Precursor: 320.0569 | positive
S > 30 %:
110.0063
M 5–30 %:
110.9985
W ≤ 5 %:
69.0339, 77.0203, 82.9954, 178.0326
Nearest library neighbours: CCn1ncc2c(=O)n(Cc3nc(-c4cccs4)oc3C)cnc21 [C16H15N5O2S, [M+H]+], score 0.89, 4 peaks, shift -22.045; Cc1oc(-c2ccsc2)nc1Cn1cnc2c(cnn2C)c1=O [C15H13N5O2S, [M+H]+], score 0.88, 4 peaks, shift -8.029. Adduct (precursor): [M+H]+. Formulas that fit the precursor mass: C8H18NO8PS (+1.7 ppm), C13H12F3NO3S (+2.0 ppm), C13H10ClN5O3 (+7.5 ppm), C11H11F6NOS (+9.6 ppm), C11H6FN7O4 (+9.7 ppm); 71 CHNOPSFCl formulas within 10 ppm. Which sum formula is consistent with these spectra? C13H12F3NO3S. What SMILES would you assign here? s1cccc1-c1nc(CC(=O)OCCC(F)(F)F)c(C)o1. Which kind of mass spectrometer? Bruker timsTOF Pro 2. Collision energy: 60 eV. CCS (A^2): 168.2.
